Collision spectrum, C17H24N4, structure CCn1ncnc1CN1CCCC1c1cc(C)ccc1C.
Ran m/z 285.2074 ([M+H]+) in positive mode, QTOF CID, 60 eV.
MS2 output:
70.041 <21%>[C2H4N3+]  77.039 <9%>[C6H5+]  91.055 <52%>[C7H7+]  103.055 <12%>[C8H7+]  105.070 <32%>[C8H9+]  115.055 <20%>[C9H7+]  116.062 <10%>[C9H8+]  117.070 <23%>[C9H9+]  119.086 <100%>[C9H11+]  128.062 <21%>[C10H8+]  129.070 <92%>[C10H9+]  131.086 <26%>[C10H11+]  142.078 <10%>[C11H10+]  143.086 <13%>[C11H11+]  144.094 <43%>[C11H12+]  159.117 <12%>[C12H15+]
